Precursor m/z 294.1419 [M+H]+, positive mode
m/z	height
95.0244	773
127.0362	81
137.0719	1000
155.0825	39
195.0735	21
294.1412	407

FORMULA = C15H17F2N3O
FRAGMENTS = 137.0719 C7H9N2O+, 127.0362 C7H5F2+, 95.0244 C4H3N2O+
GROUPS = amide, benzene ring, imidazole, aryl fluoride
SMILES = c1c(F)cc(F)cc1CN(C)C(=O)c1cn(C(C)C)cn1
INSTRUMENT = Bruker timsTOF Pro 2
COLLISION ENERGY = 20/40/60 eV combined
CCS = 168.7
